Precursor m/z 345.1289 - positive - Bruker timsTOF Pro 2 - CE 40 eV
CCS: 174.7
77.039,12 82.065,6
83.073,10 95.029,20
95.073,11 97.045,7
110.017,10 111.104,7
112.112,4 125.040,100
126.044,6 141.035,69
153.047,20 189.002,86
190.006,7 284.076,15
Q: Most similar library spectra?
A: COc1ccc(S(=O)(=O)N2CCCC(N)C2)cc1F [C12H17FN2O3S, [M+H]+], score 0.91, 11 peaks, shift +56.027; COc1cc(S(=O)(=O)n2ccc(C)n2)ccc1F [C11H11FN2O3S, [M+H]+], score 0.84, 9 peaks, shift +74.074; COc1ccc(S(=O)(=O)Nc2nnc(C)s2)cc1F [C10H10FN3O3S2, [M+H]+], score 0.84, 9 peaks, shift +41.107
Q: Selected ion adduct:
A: [M+H]+
Q: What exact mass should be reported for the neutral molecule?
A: 344.1206
Q: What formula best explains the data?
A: C15H21FN2O4S
Q: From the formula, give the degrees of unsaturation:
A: 6
Q: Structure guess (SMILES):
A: COc1ccc(S(=O)(=O)N2CCCC(CC(N)=O)CC2)cc1F
Q: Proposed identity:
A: 2-[1-(3-fluoro-4-methoxybenzenesulfonyl)azepan-4-yl]acetamide
